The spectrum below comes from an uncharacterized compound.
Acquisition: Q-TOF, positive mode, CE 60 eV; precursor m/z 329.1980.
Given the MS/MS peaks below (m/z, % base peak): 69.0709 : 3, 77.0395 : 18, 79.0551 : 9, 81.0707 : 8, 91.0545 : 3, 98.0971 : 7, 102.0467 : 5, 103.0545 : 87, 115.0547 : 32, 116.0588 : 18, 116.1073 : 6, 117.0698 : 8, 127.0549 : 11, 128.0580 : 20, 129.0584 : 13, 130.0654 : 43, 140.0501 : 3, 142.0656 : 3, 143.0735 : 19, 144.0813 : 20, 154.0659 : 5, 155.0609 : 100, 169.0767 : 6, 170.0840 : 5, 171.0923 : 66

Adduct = [M+H]+
Formula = C18H24N4O2
Smiles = c1c(CNC(=O)N2CC(C)C(CO)C2)cccc1-c1cnn(C)c1
